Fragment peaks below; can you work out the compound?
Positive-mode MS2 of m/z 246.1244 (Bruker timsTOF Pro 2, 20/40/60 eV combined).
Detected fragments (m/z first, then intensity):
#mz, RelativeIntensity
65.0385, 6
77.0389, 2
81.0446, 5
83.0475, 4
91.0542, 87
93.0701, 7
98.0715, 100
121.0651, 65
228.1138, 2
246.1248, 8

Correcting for [M+H]+, the parent compound comes out at 246.1244 - 1.0073 = 245.1171 Da.
formula_candidates=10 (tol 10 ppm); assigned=C13H15N3O2; error=+2.8 ppm; rdbe=8
Sub-formulas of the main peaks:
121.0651 C8H9O+, loss of C5H7N3O
98.0715 C4H8N3+, loss of C9H8O2
93.0701 C7H9+, loss of C6H7N3O2
91.0542 C7H7+, loss of C6H9N3O2; benzyl/tropylium
65.0385 C5H5+, loss of C8H11N3O2
All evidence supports C13H15N3O2 with the connectivity COc1ccccc1CC(=O)Nc1ccn(C)n1.
